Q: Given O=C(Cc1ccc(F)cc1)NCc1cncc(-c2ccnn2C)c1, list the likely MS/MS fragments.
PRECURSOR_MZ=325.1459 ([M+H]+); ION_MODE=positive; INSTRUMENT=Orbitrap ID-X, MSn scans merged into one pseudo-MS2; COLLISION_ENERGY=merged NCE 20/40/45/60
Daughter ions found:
83.0290 19
109.0446 45 C7H6F+
145.0758 30
172.0868 25 C10H10N3+
173.0947 10 C10H11N3+
187.0977 21 C10H11N4+
189.1133 33 C10H13N4+
325.1457 100 C18H18FN4O+
